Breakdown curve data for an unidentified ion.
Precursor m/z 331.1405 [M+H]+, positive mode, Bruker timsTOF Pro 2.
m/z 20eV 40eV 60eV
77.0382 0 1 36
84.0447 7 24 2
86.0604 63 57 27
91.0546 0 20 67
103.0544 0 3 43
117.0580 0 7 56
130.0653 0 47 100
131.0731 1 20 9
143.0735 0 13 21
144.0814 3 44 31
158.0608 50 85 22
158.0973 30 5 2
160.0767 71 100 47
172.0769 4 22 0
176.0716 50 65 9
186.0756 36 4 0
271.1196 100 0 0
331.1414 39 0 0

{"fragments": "271.1196 C14H15N4O2+; 91.0546 C7H7+; 86.0604 C4H8NO+; 84.0447 C4H6NO+; 77.0382 C6H5+", "formula": "C16H18N4O4", "smiles": "C1CN(C(=O)c2cn(-c3cccc(C)c3)nn2)C(CC(=O)O)CO1", "name": "2-{4-[1-(3-methylphenyl)-1H-1,2,3-triazole-4-carbonyl]morpholin-3-yl}acetic acid"}
